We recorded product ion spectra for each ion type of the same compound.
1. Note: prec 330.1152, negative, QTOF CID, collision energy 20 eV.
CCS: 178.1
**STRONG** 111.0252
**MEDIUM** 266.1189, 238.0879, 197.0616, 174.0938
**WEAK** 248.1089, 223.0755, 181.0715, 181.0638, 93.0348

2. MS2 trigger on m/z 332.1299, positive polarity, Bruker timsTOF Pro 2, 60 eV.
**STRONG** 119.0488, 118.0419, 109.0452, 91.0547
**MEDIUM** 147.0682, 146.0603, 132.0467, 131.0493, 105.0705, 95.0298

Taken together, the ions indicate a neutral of 331.1225 from 330.1152 as [M-H]-; 331.1226 from 332.1299 as [M+H]+.
1. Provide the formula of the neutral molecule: C18H18FNO4
2. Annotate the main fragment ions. from the [M+H]+ precursor, 147.0682 C9H9NO+; 119.0488 C8H7O+; 118.0419 C8H6O+; 109.0452 C7H6F+; 91.0547 C7H7+
3. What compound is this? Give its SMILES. O=C(O)C1c2ccccc2OCCN1CCOc1ccccc1F
